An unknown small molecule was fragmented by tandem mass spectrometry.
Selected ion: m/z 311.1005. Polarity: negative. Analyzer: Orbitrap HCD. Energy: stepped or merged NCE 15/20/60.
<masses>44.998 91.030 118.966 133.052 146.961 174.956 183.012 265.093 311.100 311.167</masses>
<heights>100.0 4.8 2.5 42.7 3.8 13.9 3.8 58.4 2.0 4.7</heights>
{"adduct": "[M+HCOO]-", "formula": "C11H14N4O4", "smiles": "Nc1ncnc2c1ccn2C1OC(CO)C(O)C1O", "name": "tubercidin"}
